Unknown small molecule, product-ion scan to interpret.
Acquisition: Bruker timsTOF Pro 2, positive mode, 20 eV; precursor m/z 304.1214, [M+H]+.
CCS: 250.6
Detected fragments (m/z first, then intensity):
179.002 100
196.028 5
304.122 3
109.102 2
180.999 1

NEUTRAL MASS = 303.1138
PRECURSOR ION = C16H19ClN3O+
FRAGMENTS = 196.028 C8H7ClN3O+; 179.002 C8H4ClN2O+
FORMULA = C16H18ClN3O
RDBE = 9
GROUPS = amide; pyridine; pyrazole; aryl chloride
SMILES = O=C(NCC1CC1C1CCC1)c1cnn2cccc(Cl)c12
